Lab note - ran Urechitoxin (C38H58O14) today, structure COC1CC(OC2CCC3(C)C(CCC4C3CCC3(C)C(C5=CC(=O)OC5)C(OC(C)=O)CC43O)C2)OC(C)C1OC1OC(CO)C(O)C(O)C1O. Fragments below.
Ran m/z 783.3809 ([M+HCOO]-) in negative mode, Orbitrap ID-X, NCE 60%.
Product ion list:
59.013 (999)(C2H3O2-) 71.013 (357)(C3H3O2-) 85.029 (318)(C4H5O2-) 101.024 (278)(C4H5O3-) 73.029 (127)(C3H5O2-) 83.013 (99)(C4H3O2-)
